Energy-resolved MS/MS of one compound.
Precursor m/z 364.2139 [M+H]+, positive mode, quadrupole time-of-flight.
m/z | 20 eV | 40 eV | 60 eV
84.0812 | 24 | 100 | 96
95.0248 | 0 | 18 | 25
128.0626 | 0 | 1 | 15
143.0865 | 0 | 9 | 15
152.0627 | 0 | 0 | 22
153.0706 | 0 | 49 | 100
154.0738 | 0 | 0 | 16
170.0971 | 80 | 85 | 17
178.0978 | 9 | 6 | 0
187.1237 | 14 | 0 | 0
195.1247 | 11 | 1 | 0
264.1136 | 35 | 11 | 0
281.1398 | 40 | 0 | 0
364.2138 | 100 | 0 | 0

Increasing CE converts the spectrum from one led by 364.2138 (C21H26N5O+) to one led by 153.0706 (C12H9+).
1. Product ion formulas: 281.1398 C16H17N4O+; 264.1136 C16H14N3O+; 195.1247 C9H15N4O+; 187.1237 C12H15N2+; 170.0971 C12H12N+; 153.0706 C12H9+; 152.0627 C12H8+; 143.0865 C11H11+
2. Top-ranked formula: C21H25N5O
3. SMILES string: NCC(NC(=O)c1ccn(C2CCCNC2)n1)c1ccc2ccccc2c1
